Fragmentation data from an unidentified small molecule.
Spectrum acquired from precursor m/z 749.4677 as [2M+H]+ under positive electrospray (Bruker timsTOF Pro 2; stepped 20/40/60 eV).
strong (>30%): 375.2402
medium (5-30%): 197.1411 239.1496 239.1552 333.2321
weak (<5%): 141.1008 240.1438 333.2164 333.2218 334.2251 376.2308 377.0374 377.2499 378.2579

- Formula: C20H30N4O3
- Annotated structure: CCc1nc(CN(C(C)=O)C2CCN(C(=O)CC3CC4CCC3C4)C2)no1
